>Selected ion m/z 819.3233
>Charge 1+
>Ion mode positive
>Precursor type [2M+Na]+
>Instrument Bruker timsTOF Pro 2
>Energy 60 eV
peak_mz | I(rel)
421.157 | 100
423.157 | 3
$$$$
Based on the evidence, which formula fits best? C22H26N2O3S.
